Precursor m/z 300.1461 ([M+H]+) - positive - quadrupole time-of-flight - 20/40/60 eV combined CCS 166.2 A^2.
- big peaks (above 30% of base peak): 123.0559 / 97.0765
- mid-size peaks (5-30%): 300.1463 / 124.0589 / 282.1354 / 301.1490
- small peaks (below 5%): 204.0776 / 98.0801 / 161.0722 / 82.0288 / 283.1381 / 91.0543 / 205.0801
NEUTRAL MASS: 299.1382
PRECURSOR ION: C15H18N5O2+
FRAGMENTS: 282.1354 C15H16N5O+, 204.0776 C10H10N3O2+, 161.0722 C9H9N2O+, 123.0559 C6H7N2O+, 97.0765 C5H9N2+
NEUTRAL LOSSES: H2O (water) to 282.1354
FORMULA: C15H17N5O2
RDBE: 10
GROUPS: amide; urea; benzene ring; pyrazole
SMILES: Cc1c(C(=O)Nc2cccc(N3CCNC3=O)c2)cnn1C
NAME: 1,5-dimethyl-N-[3-(2-oxoimidazolidin-1-yl)phenyl]-1H-pyrazole-4-carboxamide
